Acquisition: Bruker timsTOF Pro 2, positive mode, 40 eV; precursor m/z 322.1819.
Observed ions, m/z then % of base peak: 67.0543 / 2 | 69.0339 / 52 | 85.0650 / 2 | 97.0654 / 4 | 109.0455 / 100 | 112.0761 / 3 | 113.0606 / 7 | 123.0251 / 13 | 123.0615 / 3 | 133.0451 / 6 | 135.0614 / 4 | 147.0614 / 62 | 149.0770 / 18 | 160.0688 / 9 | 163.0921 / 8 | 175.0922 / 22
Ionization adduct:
[M+H]+
Predicted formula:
C18H24FNO3
What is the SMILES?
N(CC1(c2ccc(F)cc2)CCOCC1)C(=O)C1CCOC1C
